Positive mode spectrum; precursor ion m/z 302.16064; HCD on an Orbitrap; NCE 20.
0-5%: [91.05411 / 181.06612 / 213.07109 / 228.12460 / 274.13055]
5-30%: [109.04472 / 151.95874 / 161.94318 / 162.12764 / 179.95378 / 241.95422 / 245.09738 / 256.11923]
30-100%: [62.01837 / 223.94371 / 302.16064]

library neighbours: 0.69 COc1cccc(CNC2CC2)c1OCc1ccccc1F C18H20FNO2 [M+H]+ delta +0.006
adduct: [M+H]+
candidate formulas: C15H19N5O2 (-1.7 ppm), C12H25F2NO3S (+3.5 ppm), C9H25Cl2N7 (-4.9 ppm); 12 CHNOPSFCl formulas within 5 ppm
formula: C15H19N5O2
